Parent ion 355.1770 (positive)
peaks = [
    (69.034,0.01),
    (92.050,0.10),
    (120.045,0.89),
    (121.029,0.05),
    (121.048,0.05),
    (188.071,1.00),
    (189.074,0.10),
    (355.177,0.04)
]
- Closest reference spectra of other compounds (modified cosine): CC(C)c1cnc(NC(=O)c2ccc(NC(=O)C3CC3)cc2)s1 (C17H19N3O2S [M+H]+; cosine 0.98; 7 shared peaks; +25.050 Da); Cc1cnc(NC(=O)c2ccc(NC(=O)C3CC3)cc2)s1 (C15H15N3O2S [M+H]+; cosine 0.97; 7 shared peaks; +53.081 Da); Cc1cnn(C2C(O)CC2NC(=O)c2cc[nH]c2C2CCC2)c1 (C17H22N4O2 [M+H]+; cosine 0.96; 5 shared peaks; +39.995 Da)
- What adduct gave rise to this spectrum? [M+H]+
- Mass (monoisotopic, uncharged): 354.1692
- MolecularFormula: C19H22N4O3
- Ion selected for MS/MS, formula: C19H23N4O3+
- Translate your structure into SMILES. Cc1noc(C2CCN(C(=O)c3ccc(NC(=O)C4CC4)cc3)CC2)n1
- Instrument: Bruker timsTOF Pro 2
- CE: stepped 20/40/60 eV
- Collision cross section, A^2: 196.8
